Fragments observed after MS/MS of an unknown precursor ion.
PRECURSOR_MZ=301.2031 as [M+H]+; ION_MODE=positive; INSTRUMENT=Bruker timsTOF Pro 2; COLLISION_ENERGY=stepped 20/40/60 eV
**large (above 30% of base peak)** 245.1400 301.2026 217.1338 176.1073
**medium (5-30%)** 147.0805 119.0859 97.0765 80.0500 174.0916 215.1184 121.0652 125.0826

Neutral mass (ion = [M+H]+): 301.2031 - 1.0073 = 300.1958 Da.
Got 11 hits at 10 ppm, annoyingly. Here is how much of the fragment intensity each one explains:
C9H26ClFN8 +1.7 ppm, 61%
C17H24N4O +2.7 ppm, 100%
C17H32S2 +4.3 ppm, 35%
C12H24F4N4 +7.0 ppm, 60%
C10H21FN10 +7.8 ppm, 70%
C17H24N4O accounts for the largest share of fragment intensity and is selected (+2.7 ppm, RDBE 8).
Major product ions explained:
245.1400 C13H17N4O+, loss of butene (C4H8)
176.1073 C11H14NO+, loss of C6H11N3
174.0916 C11H12NO+, loss of C6H13N3
147.0805 C10H11O+, loss of C7H14N4
125.0826 C5H9N4+, loss of C12H16O
121.0652 C8H9O+, loss of C9H16N4
119.0859 C9H11+, loss of C8H14N4O
Rough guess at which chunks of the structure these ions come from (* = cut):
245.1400 *n1cc(CN2CCOc3ccc(C)cc3C2)nn1
176.1073 *CN1CCOc2ccc(C)cc2C1
174.0916 *CN1CCOc2ccc(C)cc2C1
147.0805 *CCOc1ccc(C)cc1C*
It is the C17H24N4O compound drawn as Cc1ccc2c(c1)CN(Cc1cn(C(C)(C)C)nn1)CCO2.
